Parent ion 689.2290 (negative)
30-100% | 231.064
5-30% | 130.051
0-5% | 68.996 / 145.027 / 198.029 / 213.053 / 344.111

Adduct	[2M-H]-
Formula	C16H18F3NO4
Fragments	213.053 C11H8F3O-; 130.051 C5H8NO3-
Groups	carboxylic acid, amide, benzene ring, morpholine, trifluoromethyl
Smiles	CC(CC(=O)N1CCOCC1C(=O)O)c1ccccc1C(F)(F)F
Name	4-{3-[2-(trifluoromethyl)phenyl]butanoyl}morpholine-3-carboxylic acid
Instrument	Bruker timsTOF Pro 2
Collision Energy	60 eV
Ccs	242.1
